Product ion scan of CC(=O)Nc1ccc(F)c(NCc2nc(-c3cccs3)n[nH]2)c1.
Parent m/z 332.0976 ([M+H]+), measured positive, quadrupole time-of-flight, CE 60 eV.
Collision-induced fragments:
110.0064;100, 109.0110;41, 107.0608;29 C6H7N2+, 127.0667;25 C6H8FN2+, 152.0282;25 C6H6N3S+, 126.0592;16 C6H7FN2+, 111.0480;14 C6H6FN+, 139.0671;13 C7H8FN2+, 125.0170;11, 164.0284;7, 110.0405;7 C6H5FN+, 112.0557;4 C6H7FN+
Ion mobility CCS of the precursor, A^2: 170.9
